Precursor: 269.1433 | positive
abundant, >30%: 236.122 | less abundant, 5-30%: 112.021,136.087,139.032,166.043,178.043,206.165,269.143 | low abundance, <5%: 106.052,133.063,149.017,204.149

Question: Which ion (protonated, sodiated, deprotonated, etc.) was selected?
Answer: [M+H]+
Question: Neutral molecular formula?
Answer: C12H20N4OS
Question: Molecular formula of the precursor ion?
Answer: C12H21N4OS+
Question: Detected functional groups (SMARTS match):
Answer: pyrimidine
Question: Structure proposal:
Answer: C(CNc1ncnc2c1S(=N)(=O)CCC2)C(C)C
Question: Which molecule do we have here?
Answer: 5-imino-4-[(3-methylbutyl)amino]-6H,7H,8H-5lambda6-thiopyrano[3,2-d]pyrimidin-5-one
Question: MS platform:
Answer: Orbitrap ID-X
Question: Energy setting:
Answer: NCE 45
